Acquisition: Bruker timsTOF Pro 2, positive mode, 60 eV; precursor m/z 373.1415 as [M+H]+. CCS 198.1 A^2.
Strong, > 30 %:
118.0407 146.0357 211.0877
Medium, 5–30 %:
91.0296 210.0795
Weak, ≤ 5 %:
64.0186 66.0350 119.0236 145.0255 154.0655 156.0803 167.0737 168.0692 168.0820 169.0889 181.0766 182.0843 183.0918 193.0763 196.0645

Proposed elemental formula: C20H16N6O2. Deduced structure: c1cc(C)c(NC(=O)c2ccnc3c(C(N)=O)cnn23)cc1-c1ccncc1.
